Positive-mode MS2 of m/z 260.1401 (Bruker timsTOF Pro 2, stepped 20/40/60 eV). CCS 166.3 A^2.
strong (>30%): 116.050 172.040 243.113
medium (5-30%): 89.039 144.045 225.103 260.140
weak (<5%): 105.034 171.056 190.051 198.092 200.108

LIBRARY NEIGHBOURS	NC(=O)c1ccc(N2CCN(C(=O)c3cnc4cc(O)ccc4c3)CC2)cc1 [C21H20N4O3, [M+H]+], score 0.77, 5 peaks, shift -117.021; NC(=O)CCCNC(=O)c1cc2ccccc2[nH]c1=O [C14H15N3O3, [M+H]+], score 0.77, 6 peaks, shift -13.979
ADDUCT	[M+H]+
FORMULA	C14H17N3O2
FRAGMENTS	243.113 C14H15N2O2+, 225.103 C14H13N2O+, 172.040 C10H6NO2+, 144.045 C9H6NO+, 116.050 C8H6N+
GROUPS	amide; primary amine; benzene ring
SMILES	c1ccccc1-c1nc(C(=O)NCC(C)(C)N)co1
